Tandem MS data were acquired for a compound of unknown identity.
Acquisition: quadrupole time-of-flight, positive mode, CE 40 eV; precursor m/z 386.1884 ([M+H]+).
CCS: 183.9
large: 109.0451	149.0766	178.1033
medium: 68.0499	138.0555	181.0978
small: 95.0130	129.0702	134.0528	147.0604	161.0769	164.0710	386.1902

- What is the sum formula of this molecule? C21H24FN3O3
- Please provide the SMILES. C(C(=O)N1CCN(C(=O)c2ccco2)CC1)N1CCCC1c1ccc(F)cc1
- Structure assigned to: 2-[2-(4-fluorophenyl)pyrrolidin-1-yl]-1-[4-(furan-2-carbonyl)piperazin-1-yl]ethan-1-one
